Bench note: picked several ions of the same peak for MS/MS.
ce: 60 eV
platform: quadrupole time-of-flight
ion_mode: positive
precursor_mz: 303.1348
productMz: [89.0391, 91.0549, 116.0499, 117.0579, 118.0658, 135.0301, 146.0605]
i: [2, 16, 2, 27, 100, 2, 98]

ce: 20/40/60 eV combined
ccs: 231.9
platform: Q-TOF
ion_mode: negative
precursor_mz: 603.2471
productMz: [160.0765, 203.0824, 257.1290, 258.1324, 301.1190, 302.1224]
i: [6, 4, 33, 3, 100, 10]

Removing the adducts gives 302.1275 from 303.1348 as [M+H]+; 302.1272 from 603.2471 as [2M-H]-.
1. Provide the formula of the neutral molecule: C16H18N2O4
2. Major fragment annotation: from the [M+H]+ precursor, 146.0605 C9H8NO+; 118.0658 C8H8N+; 117.0579 C8H7N+; 91.0549 C7H7+
3. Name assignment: 1-(1-acetyl-2,3-dihydro-1H-indole-5-carbonyl)pyrrolidine-3-carboxylic acid
4. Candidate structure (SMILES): N1(C(=O)c2ccc3c(c2)CCN3C(C)=O)CCC(C(=O)O)C1
